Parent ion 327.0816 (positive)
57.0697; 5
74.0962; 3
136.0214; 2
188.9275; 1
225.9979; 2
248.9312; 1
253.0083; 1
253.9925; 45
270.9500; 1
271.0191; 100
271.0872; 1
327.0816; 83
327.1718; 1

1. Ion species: [M+H]+
2. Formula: C13H19BrN4O
3. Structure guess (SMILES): CC(C)(C)NC(=O)C1CCN(c2ncc(Br)cn2)C1
4. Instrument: Orbitrap ID-X
5. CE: 20% (normalized)
